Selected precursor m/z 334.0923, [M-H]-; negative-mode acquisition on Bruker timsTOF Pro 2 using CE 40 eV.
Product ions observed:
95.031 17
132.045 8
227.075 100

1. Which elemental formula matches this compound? C17H18FNO3S
2. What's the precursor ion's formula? C17H17FNO3S-
3. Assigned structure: CC(C)S(=O)(=O)Cc1cccc(NC(=O)c2cccc(F)c2)c1
